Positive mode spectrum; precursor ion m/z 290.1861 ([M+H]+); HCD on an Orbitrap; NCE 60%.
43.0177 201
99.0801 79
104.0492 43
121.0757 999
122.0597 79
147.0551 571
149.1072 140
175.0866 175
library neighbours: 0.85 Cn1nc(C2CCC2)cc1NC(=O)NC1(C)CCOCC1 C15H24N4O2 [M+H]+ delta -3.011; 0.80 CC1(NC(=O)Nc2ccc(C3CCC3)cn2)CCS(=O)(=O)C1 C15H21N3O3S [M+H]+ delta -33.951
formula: C16H23N3O2
smiles: CC1OCCC1(C)NC(=O)Nc1ccc(C2CCC2)cn1
name: 1-(5-cyclobutylpyridin-2-yl)-3-(2,3-dimethyloxolan-3-yl)urea
